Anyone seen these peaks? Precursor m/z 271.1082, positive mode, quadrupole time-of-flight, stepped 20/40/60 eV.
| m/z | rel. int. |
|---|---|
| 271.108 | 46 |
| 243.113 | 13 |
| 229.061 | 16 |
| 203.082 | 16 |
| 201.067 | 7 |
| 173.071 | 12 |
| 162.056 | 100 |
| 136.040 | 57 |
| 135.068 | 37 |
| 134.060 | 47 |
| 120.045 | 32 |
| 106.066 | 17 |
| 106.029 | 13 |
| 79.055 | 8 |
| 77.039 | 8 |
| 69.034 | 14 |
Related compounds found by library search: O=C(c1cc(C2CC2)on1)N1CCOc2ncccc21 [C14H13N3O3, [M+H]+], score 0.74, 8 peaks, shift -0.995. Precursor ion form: [M+H]+. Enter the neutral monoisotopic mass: 270.1004. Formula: C15H14N2O3. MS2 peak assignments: 162.056 C9H8NO2+; 136.040 C7H6NO2+; 134.060 C8H8NO+. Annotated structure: O=C(c1cc(C2CC2)on1)N1CCOc2ccccc21.
